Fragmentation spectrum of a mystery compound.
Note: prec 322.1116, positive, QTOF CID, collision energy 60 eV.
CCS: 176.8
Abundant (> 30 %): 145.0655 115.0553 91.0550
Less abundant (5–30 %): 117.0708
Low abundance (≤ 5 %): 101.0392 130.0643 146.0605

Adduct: [M+H]+
Formula: C16H19NO4S
Smiles: CCS(=O)(=O)C1CN(C(=O)Cc2coc3cc(C)ccc23)C1
Name: 1-[3-(ethanesulfonyl)azetidin-1-yl]-2-(6-methyl-1-benzofuran-3-yl)ethan-1-one
